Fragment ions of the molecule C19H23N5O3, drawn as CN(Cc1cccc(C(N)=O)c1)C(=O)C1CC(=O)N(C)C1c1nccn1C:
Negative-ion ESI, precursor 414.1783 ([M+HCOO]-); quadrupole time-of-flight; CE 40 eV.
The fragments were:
124.039=0.05, 158.063=0.06, 163.088=0.07, 189.054=0.16, 189.067=0.52, 190.062=0.07, 204.077=1.00, 350.167=0.06
Collision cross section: 193.1
